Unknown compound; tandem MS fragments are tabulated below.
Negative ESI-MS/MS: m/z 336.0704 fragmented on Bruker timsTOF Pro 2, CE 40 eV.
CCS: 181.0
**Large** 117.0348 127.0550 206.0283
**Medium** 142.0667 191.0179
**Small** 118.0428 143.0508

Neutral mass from [M-H]-: 336.0704 + 1.0073 = 337.0777 Da.
Of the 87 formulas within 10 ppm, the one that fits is C19H15NO3S (+1.2 ppm, RDBE 13).
Assign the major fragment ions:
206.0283 C10H8NO2S-, loss of C9H6O
191.0179 C10H7O2S-, loss of C9H7NO
127.0550 C10H7-, loss of C9H7NO3S
117.0348 C8H5O-, loss of C11H9NO2S
These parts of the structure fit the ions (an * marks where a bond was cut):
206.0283 *NS(=O)(=O)c1ccc2ccccc2c1
191.0179 *S(=O)(=O)c1ccc2ccccc2c1
127.0550 *c1ccc2ccccc2c1
117.0348 *c1cc2ccccc2o1
Final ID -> O=S(=O)(NCc1cc2ccccc2o1)c1ccc2ccccc2c1 | C19H15NO3S
